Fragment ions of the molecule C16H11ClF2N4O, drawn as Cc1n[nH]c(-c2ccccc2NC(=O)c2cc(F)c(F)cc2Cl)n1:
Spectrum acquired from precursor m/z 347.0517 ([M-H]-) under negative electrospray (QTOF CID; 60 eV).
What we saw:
Strong (above 30% of base peak) at m/z 144.0454 156.0326.
Medium (5-30%) at m/z 199.0621 145.0430 116.0511.
Weak (below 5%) at m/z 171.0560 102.0345 169.0404.
